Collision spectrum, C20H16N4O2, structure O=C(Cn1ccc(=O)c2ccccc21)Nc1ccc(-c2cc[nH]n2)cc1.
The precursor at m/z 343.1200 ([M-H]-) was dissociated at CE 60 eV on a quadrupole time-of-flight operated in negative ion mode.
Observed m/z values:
[
m=128.0510;h=9
m=130.0660;h=4
m=144.0458;h=100
m=157.0529;h=5
m=158.0603;h=5
m=158.0745;h=3
m=184.0518;h=16
]
